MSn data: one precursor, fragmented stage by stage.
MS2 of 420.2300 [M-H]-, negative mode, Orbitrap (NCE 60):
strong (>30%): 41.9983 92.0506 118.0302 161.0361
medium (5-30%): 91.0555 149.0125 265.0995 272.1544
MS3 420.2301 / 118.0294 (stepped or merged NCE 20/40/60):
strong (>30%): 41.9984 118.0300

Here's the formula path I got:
C25H30N3O3-, minus C18H26N2O2 gives C7H4NO-
1. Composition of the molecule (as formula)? C25H31N3O3
2. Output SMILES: O=C(NCCc1ccccc1)c1ccc(NC(=O)N2CCC(C3CCOCC3)C2)cc1
